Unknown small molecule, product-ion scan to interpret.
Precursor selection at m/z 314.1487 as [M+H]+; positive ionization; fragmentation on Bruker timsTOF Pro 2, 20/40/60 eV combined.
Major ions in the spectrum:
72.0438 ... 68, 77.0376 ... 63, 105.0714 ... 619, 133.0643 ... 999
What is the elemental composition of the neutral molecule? C17H19N3O3. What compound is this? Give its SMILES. O=C(CCc1nc(C2CC2)no1)NC1CCOc2ccccc21.
